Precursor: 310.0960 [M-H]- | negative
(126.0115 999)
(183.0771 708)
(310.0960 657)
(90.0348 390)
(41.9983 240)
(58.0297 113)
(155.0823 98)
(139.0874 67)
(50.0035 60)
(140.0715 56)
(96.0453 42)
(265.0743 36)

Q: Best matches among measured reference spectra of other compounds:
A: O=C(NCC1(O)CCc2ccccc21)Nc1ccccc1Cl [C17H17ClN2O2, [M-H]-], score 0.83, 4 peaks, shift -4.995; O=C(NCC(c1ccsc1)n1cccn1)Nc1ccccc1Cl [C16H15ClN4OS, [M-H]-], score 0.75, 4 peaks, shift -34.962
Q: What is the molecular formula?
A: C14H18ClN3O3
Q: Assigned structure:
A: NC(=O)C1(O)CCCN(CC(=O)Nc2ccccc2Cl)C1
Q: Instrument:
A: Orbitrap ID-X, MSn scans merged into one pseudo-MS2
Q: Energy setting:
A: stepped or merged NCE 20/30/40/60
